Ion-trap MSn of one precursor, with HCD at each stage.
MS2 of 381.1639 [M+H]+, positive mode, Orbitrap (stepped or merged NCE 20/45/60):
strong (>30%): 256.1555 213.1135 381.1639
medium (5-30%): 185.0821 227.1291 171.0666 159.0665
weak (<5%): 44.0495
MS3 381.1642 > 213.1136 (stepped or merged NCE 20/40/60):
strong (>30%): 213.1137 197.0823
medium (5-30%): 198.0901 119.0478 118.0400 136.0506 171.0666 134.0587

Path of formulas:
C17H20F3N6O+ -(C5H7F3N2O)-> C12H13N4+
Q: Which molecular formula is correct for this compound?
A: C17H19F3N6O
Q: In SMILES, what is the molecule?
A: CCC1CN(C(=O)NCC(F)(F)F)CC1c1cnc2cnc3[nH]ccc3n12
Q: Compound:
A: Upadacitinib
